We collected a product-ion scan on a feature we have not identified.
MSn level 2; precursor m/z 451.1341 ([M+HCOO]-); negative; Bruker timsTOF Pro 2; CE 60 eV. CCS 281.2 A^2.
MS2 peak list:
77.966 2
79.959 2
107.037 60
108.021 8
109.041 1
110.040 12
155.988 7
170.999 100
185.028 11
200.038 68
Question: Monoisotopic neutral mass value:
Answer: 406.1363
Question: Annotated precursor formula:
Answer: C21H24FN2O6S-
Question: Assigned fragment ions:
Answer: 200.038 C8H10NO3S-, 170.999 C6H5NO3S-, 107.037 C6H5NO-
Question: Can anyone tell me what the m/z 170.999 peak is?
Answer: C6H5NO3S-
Question: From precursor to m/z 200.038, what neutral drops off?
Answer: C13H14FNO3
Question: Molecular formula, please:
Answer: C20H23FN2O4S
Question: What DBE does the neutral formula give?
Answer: 10
Question: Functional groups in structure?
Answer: amide, sulfonamide, benzene ring, piperidine, aryl fluoride
Question: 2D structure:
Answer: CCOc1ccc(S(=O)(=O)N2CCC(C(=O)Nc3ccc(F)cc3)CC2)cc1
